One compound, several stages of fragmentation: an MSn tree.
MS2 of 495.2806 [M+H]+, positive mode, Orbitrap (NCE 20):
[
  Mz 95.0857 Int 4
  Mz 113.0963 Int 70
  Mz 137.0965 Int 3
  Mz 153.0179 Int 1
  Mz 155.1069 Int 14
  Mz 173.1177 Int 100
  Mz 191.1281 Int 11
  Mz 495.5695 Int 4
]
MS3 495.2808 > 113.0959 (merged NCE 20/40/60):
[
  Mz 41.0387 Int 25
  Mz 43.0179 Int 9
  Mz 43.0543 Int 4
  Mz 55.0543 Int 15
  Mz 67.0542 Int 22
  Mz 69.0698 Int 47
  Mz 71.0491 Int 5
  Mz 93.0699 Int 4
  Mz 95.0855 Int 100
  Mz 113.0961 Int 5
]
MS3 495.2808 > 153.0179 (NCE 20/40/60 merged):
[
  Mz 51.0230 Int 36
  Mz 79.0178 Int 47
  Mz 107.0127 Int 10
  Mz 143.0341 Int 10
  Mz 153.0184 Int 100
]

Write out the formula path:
C23H43O11+ -(C16H30O10)-> C7H13O+
C23H43O11+ -(C16H38O7)-> C7H5O4+
Q: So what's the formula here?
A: C23H42O11
Q: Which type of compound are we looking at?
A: Organooxygen compounds / Carbohydrates and carbohydrate conjugates
Q: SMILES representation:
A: OCC1OC(OC(CC(O)CC(=O)OC(CC(O)CC(=O)O)C(C)CC)C(C)CC)C(O)C1O
